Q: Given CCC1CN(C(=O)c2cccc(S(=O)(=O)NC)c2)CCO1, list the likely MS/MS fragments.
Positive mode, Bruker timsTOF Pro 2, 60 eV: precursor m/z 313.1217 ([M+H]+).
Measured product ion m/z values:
major (over 30%): 75.023,77.039,94.066,105.034,122.061. moderate (5 to 30%): 74.016,92.050,93.033,107.013,120.045,170.028,198.024.
